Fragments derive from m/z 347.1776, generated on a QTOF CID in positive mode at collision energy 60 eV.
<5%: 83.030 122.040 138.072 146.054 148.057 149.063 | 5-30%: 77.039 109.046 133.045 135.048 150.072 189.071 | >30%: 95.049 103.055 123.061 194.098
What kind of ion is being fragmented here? [M+H]+. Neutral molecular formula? C19H23FN2O3. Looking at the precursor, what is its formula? C19H24FN2O3+. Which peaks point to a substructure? 109.046 = fluorobenzyl. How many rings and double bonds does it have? 9. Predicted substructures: amide; tertiary amine; benzene ring; morpholine; furan; aryl fluoride. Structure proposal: Cc1ccc(CN(C)C(=O)C(c2cccc(F)c2)N2CCOCC2)o1.
